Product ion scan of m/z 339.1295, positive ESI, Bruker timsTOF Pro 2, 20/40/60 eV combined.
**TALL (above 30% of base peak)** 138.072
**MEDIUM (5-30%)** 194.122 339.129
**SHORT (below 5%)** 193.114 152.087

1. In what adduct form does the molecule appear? [M+H]+
2. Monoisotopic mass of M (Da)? 338.1213
3. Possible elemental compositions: C20H16F2N2O (-2.5 ppm), C15H19FN4O2S (+2.8 ppm), C15H28ClO2PS (-4.1 ppm); 70 CHNOPSFCl formulas within 10 ppm
4. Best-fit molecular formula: C15H19FN4O2S
5. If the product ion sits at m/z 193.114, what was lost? C4H6N2O2S
6. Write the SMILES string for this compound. CC1CN(c2cccc(F)c2)CCN1S(=O)(=O)c1cnn(C)c1
